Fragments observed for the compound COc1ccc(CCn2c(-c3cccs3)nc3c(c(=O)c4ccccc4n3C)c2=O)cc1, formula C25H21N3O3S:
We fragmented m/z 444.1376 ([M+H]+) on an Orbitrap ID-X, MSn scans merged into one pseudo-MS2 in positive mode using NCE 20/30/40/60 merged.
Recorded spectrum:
<productMz>444.1374 135.0800 105.0696 103.0540 95.0490 91.0541 79.0540 77.0384</productMz>
<i>17 100 31 20 13 23 25 22</i>
